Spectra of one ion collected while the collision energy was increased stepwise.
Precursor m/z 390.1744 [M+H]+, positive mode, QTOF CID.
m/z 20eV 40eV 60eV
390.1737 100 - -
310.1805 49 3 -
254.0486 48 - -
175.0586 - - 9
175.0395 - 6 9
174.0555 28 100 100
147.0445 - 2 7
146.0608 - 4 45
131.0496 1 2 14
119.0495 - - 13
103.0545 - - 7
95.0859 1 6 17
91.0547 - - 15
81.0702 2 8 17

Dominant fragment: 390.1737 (C21H28NO4S+) at low energy, 174.0555 (C10H8NO2+) at high energy.
1. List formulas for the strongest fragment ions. 310.1805 C20H24NO2+; 254.0486 C11H12NO4S+; 174.0555 C10H8NO2+; 146.0608 C9H8NO+; 131.0496 C9H7O+; 119.0495 C8H7O+; 95.0859 C7H11+; 91.0547 C7H7+
2. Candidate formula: C21H27NO4S
3. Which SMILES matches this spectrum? CS(=O)(=O)Cc1c(C(=O)NC2CCCCC23CCCC3)oc2ccccc12
